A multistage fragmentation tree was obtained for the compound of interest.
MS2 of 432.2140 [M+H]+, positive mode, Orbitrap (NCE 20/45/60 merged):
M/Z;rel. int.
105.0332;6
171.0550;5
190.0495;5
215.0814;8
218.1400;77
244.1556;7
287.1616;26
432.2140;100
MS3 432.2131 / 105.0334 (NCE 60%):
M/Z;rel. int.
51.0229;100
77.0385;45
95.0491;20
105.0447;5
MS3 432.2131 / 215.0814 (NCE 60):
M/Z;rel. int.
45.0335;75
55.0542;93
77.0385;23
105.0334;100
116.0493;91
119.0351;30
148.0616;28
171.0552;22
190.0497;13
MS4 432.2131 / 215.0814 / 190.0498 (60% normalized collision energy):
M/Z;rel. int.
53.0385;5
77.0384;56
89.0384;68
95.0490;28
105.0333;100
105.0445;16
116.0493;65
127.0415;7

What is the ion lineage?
C23H26N7O2+, minus C11H15N5 gives C12H11N2O2+
formula: C23H25N7O2
smiles: O=C(NCCn1ncc2c(N3CCCCCC3)ncnc21)c1cc(-c2ccccc2)on1
